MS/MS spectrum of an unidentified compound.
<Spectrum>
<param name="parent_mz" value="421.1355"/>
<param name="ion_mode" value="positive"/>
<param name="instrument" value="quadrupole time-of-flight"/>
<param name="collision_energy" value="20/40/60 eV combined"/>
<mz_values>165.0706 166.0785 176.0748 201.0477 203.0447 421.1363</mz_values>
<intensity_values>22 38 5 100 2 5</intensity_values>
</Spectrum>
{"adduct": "[M+H]+", "formula": "C21H25ClN2O3S", "smiles": "CCN(CC(=O)NC(c1ccccc1)c1ccc(Cl)cc1)C1CCS(=O)(=O)C1"}
